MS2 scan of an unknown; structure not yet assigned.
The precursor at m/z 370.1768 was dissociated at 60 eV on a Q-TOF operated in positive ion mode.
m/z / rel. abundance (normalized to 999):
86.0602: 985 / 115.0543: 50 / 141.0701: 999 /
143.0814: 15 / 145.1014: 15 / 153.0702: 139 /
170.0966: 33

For [M+H]+ the neutral molecule weighs 370.1768 - 1.0073 = 369.1695.
Taking C20H23N3O4 from the 66 candidates at 10 ppm (+1.8 ppm error, RDBE 11).
The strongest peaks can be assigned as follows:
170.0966 C12H12N+, loss of C8H12N2O4
153.0702 C12H9+, loss of C8H15N3O4
141.0701 C11H9+, loss of C9H15N3O4
86.0602 C4H8NO+, loss of C16H16N2O3
The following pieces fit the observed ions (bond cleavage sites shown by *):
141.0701 *Cc1cccc2ccccc12
Verdict: CNC(=O)C1COCCN1C(=O)CNC(=O)Cc1cccc2ccccc12 (formula C20H23N3O4).
